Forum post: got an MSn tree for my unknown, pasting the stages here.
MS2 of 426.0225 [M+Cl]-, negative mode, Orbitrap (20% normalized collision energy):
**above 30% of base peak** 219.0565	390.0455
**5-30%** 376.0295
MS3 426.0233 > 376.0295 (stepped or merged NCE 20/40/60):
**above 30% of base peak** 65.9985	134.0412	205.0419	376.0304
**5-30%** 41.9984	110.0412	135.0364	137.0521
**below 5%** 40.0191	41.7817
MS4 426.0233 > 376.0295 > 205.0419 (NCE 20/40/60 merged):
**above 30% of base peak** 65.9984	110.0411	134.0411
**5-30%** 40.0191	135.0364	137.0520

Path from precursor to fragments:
C18H12Cl2F2N3O3- -(CH3Cl)-> C17H9ClF2N3O3- -(C7H3ClFNO)-> C10H6FN2O2-
Formula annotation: C18H12ClF2N3O3. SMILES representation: COc1cc(=O)n(-c2ccc(F)cc2)nc1C(=O)Nc1ccc(F)c(Cl)c1.
